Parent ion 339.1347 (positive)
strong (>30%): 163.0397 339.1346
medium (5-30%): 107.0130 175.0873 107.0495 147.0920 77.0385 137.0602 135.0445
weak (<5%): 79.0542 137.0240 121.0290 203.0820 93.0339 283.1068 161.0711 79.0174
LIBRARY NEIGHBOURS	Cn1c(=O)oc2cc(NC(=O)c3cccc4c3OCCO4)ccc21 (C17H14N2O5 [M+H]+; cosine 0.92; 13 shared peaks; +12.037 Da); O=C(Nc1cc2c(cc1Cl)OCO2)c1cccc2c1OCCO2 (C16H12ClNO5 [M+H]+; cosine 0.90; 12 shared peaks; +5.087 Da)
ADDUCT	[M+H]+
FORMULA	C19H18N2O4
FRAGMENTS	175.0873 C10H11N2O+, 163.0397 C9H7O3+, 107.0130 C6H3O2+
SMILES	CN1C(=O)CCc2cc(NC(=O)c3cccc4c3OCCO4)ccc21
INSTRUMENT	Bruker timsTOF Pro 2
COLLISION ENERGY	20/40/60 eV combined
CCS	184.9
